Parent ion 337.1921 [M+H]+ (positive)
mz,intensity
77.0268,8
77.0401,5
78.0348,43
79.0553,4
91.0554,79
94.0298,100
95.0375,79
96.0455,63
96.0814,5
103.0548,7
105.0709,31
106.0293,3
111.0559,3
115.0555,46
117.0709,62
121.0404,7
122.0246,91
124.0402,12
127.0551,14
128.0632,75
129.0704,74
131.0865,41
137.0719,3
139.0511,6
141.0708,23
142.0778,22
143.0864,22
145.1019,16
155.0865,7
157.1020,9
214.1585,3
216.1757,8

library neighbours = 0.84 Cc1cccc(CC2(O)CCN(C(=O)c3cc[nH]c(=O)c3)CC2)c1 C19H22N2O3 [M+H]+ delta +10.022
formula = C21H24N2O2
groups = amide, benzene ring, pyridine, piperidine
smiles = O=C(c1cc[nH]c(=O)c1)N1CCCC2(CCCCc3ccccc32)C1
instrument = Bruker timsTOF Pro 2
collision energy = 60 eV
ccs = 177.4
